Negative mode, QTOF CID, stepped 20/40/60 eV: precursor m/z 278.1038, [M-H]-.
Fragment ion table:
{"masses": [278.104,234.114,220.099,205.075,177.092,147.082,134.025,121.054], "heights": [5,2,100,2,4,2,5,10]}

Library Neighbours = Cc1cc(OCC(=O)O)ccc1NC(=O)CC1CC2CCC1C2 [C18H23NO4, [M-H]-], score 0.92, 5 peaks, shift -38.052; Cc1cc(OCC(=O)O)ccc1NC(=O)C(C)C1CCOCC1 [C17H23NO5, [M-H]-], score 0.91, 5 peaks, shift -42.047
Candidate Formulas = C14H17NO5 (+1.4 ppm), C11H18FNO6 (-2.6 ppm), C7H14F5N5O (-2.8 ppm), C9H18ClN5O3 (+4.5 ppm), C9H17F4NO4 (+6.1 ppm); 17 CHNOPSFCl formulas within 10 ppm
Formula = C14H17NO5
Precursor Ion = C14H16NO5-
Fragments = 220.099 C12H14NO3-; 134.025 C7H4NO2-; 121.054 C7H7NO-
Smiles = Cc1cc(OCC(=O)O)ccc1NC(=O)C1CCCO1
